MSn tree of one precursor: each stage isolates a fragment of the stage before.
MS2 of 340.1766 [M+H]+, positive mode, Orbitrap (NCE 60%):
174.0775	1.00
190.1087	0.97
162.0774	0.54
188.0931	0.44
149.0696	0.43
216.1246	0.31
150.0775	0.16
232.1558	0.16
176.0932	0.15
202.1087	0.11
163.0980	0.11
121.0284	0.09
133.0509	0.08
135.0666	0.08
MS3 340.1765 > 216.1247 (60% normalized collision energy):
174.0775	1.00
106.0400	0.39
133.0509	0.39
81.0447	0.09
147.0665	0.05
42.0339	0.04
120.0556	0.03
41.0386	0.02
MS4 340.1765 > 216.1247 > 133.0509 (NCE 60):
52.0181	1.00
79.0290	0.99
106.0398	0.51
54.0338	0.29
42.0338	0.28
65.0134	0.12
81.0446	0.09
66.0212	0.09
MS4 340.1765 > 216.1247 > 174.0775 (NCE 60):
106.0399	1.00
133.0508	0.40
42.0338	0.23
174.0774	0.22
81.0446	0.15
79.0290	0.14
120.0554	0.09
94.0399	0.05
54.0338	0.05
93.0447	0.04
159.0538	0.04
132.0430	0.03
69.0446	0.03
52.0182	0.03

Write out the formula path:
C18H22N5O2+ -(C7H8O2)-> C11H14N5+ -(C5H9N)-> C6H5N4+
C18H22N5O2+ -(C7H8O2)-> C11H14N5+ -(C3H6)-> C8H8N5+
{"formula": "C18H21N5O2", "smiles": "CCCN(CC1COc2ccccc2O1)c1ncnc2c1ncn2C"}
